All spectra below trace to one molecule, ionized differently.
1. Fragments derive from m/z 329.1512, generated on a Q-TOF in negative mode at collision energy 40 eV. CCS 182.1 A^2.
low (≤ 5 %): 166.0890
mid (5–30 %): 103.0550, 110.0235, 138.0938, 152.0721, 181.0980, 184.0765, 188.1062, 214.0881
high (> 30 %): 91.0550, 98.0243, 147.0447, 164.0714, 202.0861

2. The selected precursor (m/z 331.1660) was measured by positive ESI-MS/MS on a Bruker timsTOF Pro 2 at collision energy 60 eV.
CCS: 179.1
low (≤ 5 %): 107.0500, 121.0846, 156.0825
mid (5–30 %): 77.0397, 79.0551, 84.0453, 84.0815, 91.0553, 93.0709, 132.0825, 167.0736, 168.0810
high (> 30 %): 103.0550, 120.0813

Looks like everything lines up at 330.1585 from 329.1512 as [M-H]-; 330.1587 from 331.1660 as [M+H]+ neutral.
Molecular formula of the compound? C18H22N2O4
Label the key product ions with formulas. from the [M-H]- precursor, 202.0861 C12H12NO2-; 164.0714 C9H10NO2-; 147.0447 C9H7O2-; 98.0243 C4H4NO2-; 91.0550 C7H7-
Q: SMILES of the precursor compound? O=C(NC(Cc1ccccc1)C(=O)O)C1CC(=O)N(CC2CC2)C1
